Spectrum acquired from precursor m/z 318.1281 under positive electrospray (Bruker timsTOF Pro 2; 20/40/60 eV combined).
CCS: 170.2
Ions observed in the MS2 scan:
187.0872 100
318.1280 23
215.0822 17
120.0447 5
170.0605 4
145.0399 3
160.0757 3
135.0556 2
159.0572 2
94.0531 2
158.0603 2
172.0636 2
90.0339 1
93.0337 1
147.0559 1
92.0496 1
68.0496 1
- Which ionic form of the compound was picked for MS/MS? [M+H]+
- Which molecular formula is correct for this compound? C16H19N3O2S
- Predicted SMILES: O=C(C1CCCN1c1nc2ccccc2o1)N1CCSCC1
